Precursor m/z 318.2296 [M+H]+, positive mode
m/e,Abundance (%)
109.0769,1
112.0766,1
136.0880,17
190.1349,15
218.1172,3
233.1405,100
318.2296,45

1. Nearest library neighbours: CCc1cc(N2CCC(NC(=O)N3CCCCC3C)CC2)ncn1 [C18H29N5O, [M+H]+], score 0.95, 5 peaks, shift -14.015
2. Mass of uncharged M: 317.2216
3. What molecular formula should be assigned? C17H27N5O
4. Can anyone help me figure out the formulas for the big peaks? 233.1405 C12H17N4O+; 190.1349 C11H16N3+; 136.0880 C7H10N3+
5. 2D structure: CCc1cc(N2CCC(NC(=O)N3CCCC3C)CC2)ncn1
6. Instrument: Bruker timsTOF Pro 2
7. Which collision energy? stepped 20/40/60 eV
8. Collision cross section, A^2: 184.8
